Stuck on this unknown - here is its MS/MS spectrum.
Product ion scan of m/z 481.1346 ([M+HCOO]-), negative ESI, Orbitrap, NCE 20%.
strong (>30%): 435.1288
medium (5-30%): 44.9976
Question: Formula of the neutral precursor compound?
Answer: C21H29BrN2O3
Question: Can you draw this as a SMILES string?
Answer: N(CC1(c2ccc(Br)cc2)CCOCC1)C(=O)C1CC(=O)N(CC(C)C)C1
